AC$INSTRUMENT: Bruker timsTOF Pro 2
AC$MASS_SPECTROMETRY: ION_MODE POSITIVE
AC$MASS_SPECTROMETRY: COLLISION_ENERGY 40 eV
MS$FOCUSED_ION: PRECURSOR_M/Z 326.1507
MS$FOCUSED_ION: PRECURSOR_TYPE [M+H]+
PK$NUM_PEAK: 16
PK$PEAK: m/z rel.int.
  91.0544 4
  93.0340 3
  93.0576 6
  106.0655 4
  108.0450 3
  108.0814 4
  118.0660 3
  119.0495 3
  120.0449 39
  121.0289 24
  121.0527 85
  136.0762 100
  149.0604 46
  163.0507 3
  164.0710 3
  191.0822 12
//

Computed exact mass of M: 325.1426
Precursor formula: C18H20N3O3+
Fragmentation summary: 136.0762 C8H10NO+; 121.0527 C7H7NO+; 120.0449 C7H6NO+
Give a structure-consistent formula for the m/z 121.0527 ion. C7H7NO+
Neutral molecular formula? C18H19N3O3
SMILES: CCOc1ccc(-c2nnc(CNc3ccccc3OC)o2)cc1
